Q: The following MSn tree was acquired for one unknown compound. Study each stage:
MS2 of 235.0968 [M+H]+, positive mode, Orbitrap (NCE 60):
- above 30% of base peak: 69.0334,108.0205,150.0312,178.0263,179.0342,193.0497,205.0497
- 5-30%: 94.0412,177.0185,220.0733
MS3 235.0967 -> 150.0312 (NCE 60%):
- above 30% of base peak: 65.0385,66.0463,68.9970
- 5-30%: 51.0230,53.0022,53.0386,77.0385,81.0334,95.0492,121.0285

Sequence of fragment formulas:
C13H15O4+ -(C5H9O)-> C8H6O3+
1. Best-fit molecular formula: C13H14O4
2. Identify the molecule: Antibiotic LL-D253gamma
3. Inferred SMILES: C1(C)CC(=O)c2c(OC)cc3c(c2O1)CCO3
